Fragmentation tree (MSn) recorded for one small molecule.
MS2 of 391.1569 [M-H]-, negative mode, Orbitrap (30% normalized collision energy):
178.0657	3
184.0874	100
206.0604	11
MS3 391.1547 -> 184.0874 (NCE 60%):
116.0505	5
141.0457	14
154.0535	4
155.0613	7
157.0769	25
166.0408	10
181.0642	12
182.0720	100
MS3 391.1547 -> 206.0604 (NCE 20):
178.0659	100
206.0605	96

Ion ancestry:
C25H19N4O- -(C14H9NO)-> C11H10N3-
C25H19N4O- -(C11H11N3)-> C14H8NO-
FORMULA: C25H20N4O
SMILES: c1nc(C)nc(-c2ccccc2)c1NC(=O)NC1c2ccccc2-c2ccccc21
NAME: TrkA-IN-1
